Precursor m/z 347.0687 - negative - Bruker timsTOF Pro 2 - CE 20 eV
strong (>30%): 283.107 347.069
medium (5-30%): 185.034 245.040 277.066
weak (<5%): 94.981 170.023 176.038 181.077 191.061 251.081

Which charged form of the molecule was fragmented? [M-H]-. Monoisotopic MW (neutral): 348.0755. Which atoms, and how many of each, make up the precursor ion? C14H14F3N2O3S-. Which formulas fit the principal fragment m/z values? 277.066 C13H13N2O3S-, 170.023 C8H3F3N-. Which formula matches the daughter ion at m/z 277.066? C13H13N2O3S-. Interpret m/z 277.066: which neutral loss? CHF3. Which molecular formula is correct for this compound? C14H15F3N2O3S. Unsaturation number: 7. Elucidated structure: COC1CCC(NS(=O)(=O)c2ccc(C(F)(F)F)c(C#N)c2)C1.
